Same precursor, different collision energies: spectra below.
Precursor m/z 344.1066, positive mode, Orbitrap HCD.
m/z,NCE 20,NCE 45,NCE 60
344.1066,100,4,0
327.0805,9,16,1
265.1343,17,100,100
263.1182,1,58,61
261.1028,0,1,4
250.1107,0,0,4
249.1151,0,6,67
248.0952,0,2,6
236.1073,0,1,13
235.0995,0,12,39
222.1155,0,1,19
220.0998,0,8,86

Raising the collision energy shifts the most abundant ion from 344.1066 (C17H18N3O3S+) to 265.1343 (C17H17N2O+).
Which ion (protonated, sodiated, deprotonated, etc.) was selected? [M+H]+. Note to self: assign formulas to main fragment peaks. 327.0805 C17H15N2O3S+; 265.1343 C17H17N2O+; 263.1182 C17H15N2O+; 249.1151 C17H15NO+; 236.1073 C16H14NO+; 235.0995 C16H13NO+; 222.1155 C15H14N2+. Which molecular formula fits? C17H17N3O3S. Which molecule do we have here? Enpp-1-IN-1. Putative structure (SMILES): COc1ccc2c(-c3ccc(CNS(N)(=O)=O)cc3)ccnc2c1.
